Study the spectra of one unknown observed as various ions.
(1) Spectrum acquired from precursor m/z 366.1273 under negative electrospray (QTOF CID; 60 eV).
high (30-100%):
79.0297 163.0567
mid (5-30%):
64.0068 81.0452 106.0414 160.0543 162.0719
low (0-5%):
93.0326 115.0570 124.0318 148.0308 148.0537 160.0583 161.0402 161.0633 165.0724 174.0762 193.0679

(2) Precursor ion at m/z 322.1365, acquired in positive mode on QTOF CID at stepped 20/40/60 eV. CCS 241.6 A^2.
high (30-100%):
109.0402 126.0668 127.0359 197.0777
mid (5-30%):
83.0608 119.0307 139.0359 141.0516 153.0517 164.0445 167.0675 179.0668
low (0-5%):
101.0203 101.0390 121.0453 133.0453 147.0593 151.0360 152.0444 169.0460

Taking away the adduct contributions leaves 321.1291 from 366.1273 as [M+HCOO]-, 321.1292 from 322.1365 as [M+H]+.
formula	C16H17F2N3O2
fragments	from the [M+HCOO]- precursor, 163.0567 C10H8FO-, 162.0719 C10H9FN-, 106.0414 C5H4N3-, 79.0297 C4H3N2-, 64.0068 C3N2-
name	N-[4-(2,4-difluorophenyl)oxan-4-yl]-1-methyl-1H-pyrazole-4-carboxamide
smiles	Cn1cc(C(=O)NC2(c3ccc(F)cc3F)CCOCC2)cn1
